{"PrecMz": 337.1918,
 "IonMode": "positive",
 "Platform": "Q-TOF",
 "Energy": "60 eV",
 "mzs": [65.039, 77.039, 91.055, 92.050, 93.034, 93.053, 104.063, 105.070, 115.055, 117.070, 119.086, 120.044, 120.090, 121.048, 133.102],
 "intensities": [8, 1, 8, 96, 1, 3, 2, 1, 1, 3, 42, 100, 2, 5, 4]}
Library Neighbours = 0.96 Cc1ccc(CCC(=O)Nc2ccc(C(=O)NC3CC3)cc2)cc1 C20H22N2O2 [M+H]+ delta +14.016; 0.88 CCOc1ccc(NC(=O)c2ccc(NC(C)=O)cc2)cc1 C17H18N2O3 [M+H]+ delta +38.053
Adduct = [M+H]+
Candidate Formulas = C21H24N2O2 (+2.2 ppm), C13H25F5N2O2 (+2.7 ppm), C18H28ClF3 (+4.0 ppm); 32 CHNOPSFCl formulas within 10 ppm
Formula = C21H24N2O2
Precursor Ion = C21H25N2O2+
Fragments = 133.102 C10H13+, 120.044 C7H6NO+, 119.086 C9H11+, 92.050 C6H6N+, 91.055 C7H7+
Smiles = Cc1ccc(CCC(=O)Nc2ccc(C(=O)NC3CC3)cc2)c(C)c1
